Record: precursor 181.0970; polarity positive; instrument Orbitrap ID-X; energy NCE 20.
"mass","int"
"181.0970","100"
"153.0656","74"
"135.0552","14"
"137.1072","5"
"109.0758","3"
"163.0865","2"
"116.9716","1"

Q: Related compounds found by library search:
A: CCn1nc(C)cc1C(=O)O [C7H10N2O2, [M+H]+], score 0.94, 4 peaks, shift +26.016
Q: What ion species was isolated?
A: [M+H]+
Q: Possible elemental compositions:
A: C9H12N2O2 (-0.9 ppm), C4H13ClN6 (+3.9 ppm)
Q: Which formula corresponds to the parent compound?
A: C9H12N2O2
Q: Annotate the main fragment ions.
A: 153.0656 C7H9N2O2+, 137.1072 C8H13N2+, 135.0552 C7H7N2O+
Q: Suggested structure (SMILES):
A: CCn1nc(C2CC2)cc1C(=O)O
